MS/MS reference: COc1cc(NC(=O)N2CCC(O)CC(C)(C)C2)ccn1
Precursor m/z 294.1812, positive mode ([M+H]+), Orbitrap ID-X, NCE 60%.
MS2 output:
mass/charge = 44.049 55.054 67.054 96.044 106.065 126.055 136.027 137.035 142.065 151.050 160.076 172.051
I = 4 3 5 6 30 3 7 19 4 100 3 3
assignment = [C2H6N+] [C4H7+] [C5H7+] [C5H6NO+] [C7H8N+] [C6H8NO2+] [C6H4N2O2+] [C6H5N2O2+] - [C7H7N2O2+] - [C9H6N3O+]
